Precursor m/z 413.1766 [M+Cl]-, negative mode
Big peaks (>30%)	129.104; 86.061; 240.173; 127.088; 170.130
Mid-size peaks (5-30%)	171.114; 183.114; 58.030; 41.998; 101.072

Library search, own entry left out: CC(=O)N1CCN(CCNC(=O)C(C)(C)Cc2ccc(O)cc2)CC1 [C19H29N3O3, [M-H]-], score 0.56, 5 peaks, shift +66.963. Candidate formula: C19H27FN4O3. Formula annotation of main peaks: 171.114 C8H15N2O2-, 170.130 C8H16N3O-, 129.104 C6H13N2O-, 127.088 C6H11N2O-, 86.061 C4H8NO-. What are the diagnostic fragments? 41.998 = cyanate. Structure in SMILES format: CC(C)C(=O)NCCNC(=O)C1CCCN(C(=O)Nc2ccccc2F)C1. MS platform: Orbitrap ID-X. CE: NCE 60%.
